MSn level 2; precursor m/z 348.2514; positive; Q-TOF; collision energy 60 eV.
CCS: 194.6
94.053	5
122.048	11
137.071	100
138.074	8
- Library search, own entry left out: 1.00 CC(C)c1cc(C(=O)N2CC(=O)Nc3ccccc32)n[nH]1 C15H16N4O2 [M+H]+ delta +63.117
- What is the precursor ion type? [M+H]+
- Assigned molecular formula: C17H29N7O
- Major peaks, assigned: 137.071 C7H9N2O+; 122.048 C4H4N5+
- Assigned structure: CCCCn1nnnc1CNC(=O)c1cc(C(C)C)n(C(C)(C)C)n1
